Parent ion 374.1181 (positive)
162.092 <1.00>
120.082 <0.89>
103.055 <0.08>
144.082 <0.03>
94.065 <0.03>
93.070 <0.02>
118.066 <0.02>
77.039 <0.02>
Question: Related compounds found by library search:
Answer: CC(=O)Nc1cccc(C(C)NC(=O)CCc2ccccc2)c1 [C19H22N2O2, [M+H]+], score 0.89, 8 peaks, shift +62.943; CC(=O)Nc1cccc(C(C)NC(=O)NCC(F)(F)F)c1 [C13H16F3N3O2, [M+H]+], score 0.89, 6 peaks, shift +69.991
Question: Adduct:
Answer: [M+H]+
Question: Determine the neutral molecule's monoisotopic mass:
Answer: 373.1096
Question: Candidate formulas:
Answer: C13H14F3N7O3 (-0.5 ppm), C18H16F5NO2 (+1.9 ppm), C18H19N3O4S (+3.2 ppm), C13H26Cl2N3O3P (+5.2 ppm), C14H21FN5O2PS (-7.9 ppm); 112 CHNOPSFCl formulas within 10 ppm
Question: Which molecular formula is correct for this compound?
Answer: C18H19N3O4S
Question: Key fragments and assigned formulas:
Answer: 162.092 C10H12NO+, 120.082 C8H10N+, 103.055 C8H7+
Question: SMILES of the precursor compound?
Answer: S(=O)(=O)(Cc1noc2ccccc12)NC(C)c1cccc(NC(C)=O)c1
Question: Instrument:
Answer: Bruker timsTOF Pro 2
Question: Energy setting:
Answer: 20/40/60 eV combined
Question: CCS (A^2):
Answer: 180.2
